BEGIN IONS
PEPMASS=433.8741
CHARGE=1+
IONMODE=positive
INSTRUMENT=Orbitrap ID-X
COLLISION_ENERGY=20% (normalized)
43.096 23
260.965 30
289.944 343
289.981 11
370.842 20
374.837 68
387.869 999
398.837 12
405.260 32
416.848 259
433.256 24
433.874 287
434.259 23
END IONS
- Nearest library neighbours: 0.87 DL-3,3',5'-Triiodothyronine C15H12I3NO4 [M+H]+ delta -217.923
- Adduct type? [M+H]+
- Elemental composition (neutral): C9H9I2NO3
- Assign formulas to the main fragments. 416.848 C9H7I2O3+, 387.869 C8H8I2NO+, 289.944 C9H7IO3+
- In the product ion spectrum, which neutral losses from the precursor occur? H3N (ammonia) to 416.848, CH2O2 (formic acid (or H2O + CO)) to 387.869
- Assign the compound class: Carboxylic acids and derivatives
- What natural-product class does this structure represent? Amino acids and Peptides; Small peptides; Aminoacids
- Structural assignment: NC(Cc1cc(I)c(O)c(I)c1)C(=O)O
- Name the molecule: 3,5-Diiodo-L-tyrosine
- Source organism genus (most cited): Homo
